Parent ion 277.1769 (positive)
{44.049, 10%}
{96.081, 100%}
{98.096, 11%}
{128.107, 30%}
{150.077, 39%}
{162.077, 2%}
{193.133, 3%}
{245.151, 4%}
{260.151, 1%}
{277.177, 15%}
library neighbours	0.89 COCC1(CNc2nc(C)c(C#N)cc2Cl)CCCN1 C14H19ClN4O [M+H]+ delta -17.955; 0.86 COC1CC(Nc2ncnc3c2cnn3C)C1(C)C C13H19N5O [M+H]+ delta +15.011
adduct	[M+H]+
formula	C13H20N6O
groups	methoxy, secondary amine, pyrrolidine, pyrimidine
smiles	COCC1(CNc2cc(C)nc3ncnn23)CCCN1
instrument	Orbitrap ID-X
collision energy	NCE 30%
